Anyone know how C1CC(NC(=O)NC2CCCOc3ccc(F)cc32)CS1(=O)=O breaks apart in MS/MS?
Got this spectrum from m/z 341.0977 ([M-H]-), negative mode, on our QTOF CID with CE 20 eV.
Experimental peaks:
78.9857 <24>
134.0295 <5>
180.0834 <11>
223.0889 <100>
341.0981 <37>
